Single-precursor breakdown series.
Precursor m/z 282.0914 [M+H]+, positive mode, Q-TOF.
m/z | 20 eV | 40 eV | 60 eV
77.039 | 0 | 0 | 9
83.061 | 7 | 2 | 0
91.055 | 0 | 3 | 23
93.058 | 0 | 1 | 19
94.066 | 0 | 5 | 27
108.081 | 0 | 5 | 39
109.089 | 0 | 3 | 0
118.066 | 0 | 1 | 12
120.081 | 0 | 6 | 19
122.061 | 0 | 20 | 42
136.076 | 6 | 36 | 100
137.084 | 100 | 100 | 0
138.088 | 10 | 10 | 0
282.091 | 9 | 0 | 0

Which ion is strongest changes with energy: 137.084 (C8H11NO+) at the low end, 136.076 (C8H10NO+) at the high end.
Annotate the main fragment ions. 137.084 C8H11NO+, 136.076 C8H10NO+, 122.061 C7H8NO+, 120.081 C8H10N+, 118.066 C8H8N+, 108.081 C7H10N+, 94.066 C6H8N+, 93.058 C6H7N+. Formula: C12H15N3O3S. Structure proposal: Cc1ccc(NS(=O)(=O)c2cn(C)cn2)c(C)c1O.
